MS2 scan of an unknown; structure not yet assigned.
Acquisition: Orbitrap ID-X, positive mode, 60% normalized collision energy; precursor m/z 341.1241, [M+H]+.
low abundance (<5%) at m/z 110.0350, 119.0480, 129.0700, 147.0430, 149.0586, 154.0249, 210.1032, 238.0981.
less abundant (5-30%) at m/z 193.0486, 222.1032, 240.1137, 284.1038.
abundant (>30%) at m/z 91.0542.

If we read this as [M+H]+, the neutral should be 341.1241 - 1.0073 = 340.1168 Da.
Formula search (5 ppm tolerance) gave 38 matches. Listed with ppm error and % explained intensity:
C15H18F2N4OS -0.3 ppm, 99%
C17H16N4O4 -1.0 ppm, 100%
C11H17N8O3P +2.1 ppm, 100%
C10H13FN10O3 +3.6 ppm, 100%
C14H17FN4O5 -4.3 ppm, 100%
Parsimony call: C17H16N4O4 (-1.0 ppm, RDBE 12) beats C11H17N8O3P, which covers the fragments equally but needs more heteroatom kinds.
With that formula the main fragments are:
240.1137 C14H14N3O+, loss of C3H3NO3
222.1032 C14H12N3+, loss of C3H5NO4
91.0542 C7H7+, loss of C10H10N4O4; benzyl/tropylium
Interpreted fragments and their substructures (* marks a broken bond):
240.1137 *c1c(=O)cc(CCc2ccccc2)n2[nH]cnc12
91.0542 *Cc1ccccc1
Verdict: Enarodustat, formula C17H16N4O4, SMILES C(=O)(O)CNC(=O)c1c(=O)cc(CCc2ccccc2)n2[nH]cnc12.
